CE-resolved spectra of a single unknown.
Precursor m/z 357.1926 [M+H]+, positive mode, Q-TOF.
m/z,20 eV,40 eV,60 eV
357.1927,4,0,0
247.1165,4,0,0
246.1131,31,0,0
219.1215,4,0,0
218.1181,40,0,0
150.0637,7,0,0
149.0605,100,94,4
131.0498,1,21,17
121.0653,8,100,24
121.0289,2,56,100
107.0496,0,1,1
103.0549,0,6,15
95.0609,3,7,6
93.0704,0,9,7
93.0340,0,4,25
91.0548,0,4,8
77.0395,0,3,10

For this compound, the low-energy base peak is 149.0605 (C9H9O2+) and the high-energy base peak is 121.0289 (C7H5O2+).
Product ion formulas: 246.1131 C14H16NO3+; 218.1181 C13H16NO2+; 149.0605 C9H9O2+; 131.0498 C9H7O+; 121.0653 C8H9O+; 121.0289 C7H5O2+; 103.0549 C8H7+; 93.0340 C6H5O+. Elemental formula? C19H24N4O3. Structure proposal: CCOc1ccccc1C(=O)N1CCCC1C(=O)NCc1ccnn1C.
